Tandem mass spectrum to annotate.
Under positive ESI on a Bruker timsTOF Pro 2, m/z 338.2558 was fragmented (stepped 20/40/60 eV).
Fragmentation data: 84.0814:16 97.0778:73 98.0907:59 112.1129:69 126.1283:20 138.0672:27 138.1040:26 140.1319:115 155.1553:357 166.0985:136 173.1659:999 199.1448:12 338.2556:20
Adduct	[M+H]+
Formula	C17H31N5O2
Smiles	CCn1nc(C)c(NC(=O)N2CCN(CC(C)(C)O)CC2C)c1C
